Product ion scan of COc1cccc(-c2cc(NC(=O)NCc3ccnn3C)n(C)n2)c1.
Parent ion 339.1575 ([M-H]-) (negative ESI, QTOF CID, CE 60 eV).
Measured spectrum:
strong (>30%): 186.068 [C10H8N3O-]
medium (5-30%): 159.056 117.034 187.076 118.029 200.084 [C11H10N3O-] 92.027
weak (<5%): 172.051 187.062 184.053 [C10H6N3O-]
CCS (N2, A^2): 202.2
